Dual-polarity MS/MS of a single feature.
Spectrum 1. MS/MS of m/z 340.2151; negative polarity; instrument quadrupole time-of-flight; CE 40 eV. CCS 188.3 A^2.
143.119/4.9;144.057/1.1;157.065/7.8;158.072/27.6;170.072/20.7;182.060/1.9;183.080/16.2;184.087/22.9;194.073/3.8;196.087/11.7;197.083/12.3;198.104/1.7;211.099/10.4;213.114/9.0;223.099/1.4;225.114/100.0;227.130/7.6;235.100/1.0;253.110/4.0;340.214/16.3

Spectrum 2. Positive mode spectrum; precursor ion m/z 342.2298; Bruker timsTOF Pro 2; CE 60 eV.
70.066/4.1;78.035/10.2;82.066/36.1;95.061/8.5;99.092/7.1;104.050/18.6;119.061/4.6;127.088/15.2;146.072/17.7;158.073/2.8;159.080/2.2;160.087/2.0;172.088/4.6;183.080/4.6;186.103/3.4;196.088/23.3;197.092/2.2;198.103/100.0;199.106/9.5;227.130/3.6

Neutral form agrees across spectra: 341.2224 from 340.2151 as [M-H]-, 341.2225 from 342.2298 as [M+H]+.
Formula: C19H27N5O
Fragments: from the [M+H]+ precursor, 198.103 C12H12N3+, 196.088 C12H10N3+, 146.072 C8H8N3+, 127.088 C6H11N2O+, 82.066 C5H8N+
Smiles: CCC(C)(C)NC(=O)CN1CCCC1c1nc(-c2ccccc2)n[nH]1
Name: N-(2-methylbutan-2-yl)-2-[2-(3-phenyl-1H-1,2,4-triazol-5-yl)pyrrolidin-1-yl]acetamide
